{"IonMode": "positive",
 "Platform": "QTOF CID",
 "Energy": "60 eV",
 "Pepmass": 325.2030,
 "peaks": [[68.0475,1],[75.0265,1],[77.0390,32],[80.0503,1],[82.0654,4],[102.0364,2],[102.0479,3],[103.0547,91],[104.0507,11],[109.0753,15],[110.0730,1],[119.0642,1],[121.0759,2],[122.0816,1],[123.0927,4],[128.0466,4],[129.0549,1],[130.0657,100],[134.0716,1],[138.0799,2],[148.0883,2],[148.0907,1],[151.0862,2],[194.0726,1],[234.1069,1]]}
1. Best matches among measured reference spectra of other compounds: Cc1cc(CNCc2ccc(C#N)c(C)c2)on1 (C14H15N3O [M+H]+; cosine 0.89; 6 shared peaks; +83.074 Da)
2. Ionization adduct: [M+H]+
3. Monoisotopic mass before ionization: 324.1950
4. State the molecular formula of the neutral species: C19H24N4O
5. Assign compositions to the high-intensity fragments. 130.0657 C9H8N+, 109.0753 C6H9N2+, 104.0507 C7H6N+, 103.0547 C8H7+, 77.0390 C6H5+
6. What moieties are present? tertiary amine, nitrile, benzene ring, morpholine, pyrazole
7. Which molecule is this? 4-{[3,5-dimethyl-4-(4-methylmorpholin-3-yl)-1H-pyrazol-1-yl]methyl}-2-methylbenzonitrile
8. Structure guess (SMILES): Cc1cc(Cn2nc(C)c(C3COCCN3C)c2C)ccc1C#N
